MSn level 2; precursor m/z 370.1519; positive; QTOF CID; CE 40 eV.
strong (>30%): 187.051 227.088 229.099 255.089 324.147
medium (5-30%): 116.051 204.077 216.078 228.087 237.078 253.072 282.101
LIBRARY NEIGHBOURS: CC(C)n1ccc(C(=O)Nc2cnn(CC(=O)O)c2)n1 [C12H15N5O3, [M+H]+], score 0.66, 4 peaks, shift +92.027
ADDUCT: [M+H]+
NEUTRAL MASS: 369.1437
FORMULA: C18H19N5O4
PRECURSOR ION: C18H20N5O4+
FRAGMENTS: 324.147 C17H18N5O2+; 282.101 C14H12N5O2+; 255.089 C13H11N4O2+; 229.099 C13H13N2O2+; 187.051 C10H7N2O2+
SMILES: CC(C)c1noc2nc(C3CC3)cc(C(=O)Nc3cnn(CC(=O)O)c3)c12
